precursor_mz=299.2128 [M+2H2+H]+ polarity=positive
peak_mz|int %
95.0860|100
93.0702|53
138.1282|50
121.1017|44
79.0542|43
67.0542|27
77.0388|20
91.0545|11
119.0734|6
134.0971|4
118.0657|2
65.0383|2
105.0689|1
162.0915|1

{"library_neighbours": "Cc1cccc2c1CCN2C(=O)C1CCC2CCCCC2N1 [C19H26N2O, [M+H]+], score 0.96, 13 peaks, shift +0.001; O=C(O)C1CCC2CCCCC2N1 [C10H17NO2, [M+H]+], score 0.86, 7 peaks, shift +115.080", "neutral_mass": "294.1744", "formula": "C16H23FN2O2", "fragments": "138.1282 C9H16N+, 95.0860 C7H11+, 93.0702 C7H9+, 79.0542 C6H7+, 67.0542 C5H7+", "diagnostic_ions": "91.0545 = benzyl/tropylium, 77.0388 = phenyl", "smiles": "O=C(NCCCC1CCCCO1)NCc1cccc(F)c1", "instrument": "Bruker timsTOF Pro 2", "collision_energy": "60 eV", "ccs": "177.6"}
